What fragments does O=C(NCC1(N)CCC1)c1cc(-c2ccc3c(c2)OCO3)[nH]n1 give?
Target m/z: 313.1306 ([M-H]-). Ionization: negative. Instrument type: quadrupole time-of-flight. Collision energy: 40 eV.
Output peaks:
large [>30%]: [90.035 [C6H4N-] 116.048 118.029 185.007 187.052]
medium [5-30%]: [157.035]
small [<5%]: [229.087]
CCS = 203.8
